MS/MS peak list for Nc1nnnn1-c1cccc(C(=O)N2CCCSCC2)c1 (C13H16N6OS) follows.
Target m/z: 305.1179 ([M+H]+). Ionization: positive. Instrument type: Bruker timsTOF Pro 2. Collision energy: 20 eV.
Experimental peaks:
>30% | 160.0513, 305.1179
5-30% | 132.0569, 145.0402, 262.1012, 263.0965
<5% | 120.0460, 193.0451
